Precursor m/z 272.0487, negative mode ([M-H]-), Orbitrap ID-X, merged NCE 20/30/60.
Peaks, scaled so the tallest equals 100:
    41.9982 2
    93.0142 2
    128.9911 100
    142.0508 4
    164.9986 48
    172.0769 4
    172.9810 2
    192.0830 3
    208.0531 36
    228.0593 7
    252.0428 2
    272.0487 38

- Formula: C12H13ClFNO3
- Predicted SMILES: CC(C)C(NC(=O)c1cc(Cl)ccc1F)C(=O)O
